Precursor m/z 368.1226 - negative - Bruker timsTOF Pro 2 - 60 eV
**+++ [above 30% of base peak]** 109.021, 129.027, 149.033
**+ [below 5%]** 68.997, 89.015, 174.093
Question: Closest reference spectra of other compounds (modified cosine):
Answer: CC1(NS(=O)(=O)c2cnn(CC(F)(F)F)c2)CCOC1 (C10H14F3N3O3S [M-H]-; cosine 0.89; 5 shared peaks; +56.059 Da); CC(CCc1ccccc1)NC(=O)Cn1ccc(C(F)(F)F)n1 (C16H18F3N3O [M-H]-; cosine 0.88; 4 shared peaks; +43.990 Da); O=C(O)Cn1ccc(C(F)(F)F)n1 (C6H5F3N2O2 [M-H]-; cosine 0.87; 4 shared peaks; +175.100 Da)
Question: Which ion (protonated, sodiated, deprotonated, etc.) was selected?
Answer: [M-H]-
Question: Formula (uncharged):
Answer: C17H18F3N3O3
Question: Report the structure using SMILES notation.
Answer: Cc1cn(C(C)(C)C(=O)Nc2cccc(CC(=O)O)c2)nc1C(F)(F)F
